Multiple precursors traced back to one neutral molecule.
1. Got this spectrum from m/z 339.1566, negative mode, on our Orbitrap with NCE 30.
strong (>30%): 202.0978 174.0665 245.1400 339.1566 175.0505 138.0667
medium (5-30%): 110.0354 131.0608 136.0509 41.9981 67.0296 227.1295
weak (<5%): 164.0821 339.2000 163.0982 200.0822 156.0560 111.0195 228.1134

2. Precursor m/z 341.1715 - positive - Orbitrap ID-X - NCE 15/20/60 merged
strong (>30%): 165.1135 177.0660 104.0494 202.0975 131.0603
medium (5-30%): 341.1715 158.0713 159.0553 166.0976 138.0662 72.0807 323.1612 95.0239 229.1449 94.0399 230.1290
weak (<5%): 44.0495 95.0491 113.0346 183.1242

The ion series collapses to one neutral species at 340.1639 from 339.1566 as [M-H]-; 340.1642 from 341.1715 as [M+H]+.
Which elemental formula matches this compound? C17H20N6O2
Fragmentation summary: from the [M-H]- precursor, 245.1400 C13H17N4O-; 202.0978 C11H12N3O-; 174.0665 C9H8N3O-; 138.0667 C6H8N3O-; 110.0354 C4H4N3O-
SMILES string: CCN(CCNC(=O)c1ccn[nH]1)C(=O)c1cc(C)cc2cn[nH]c12
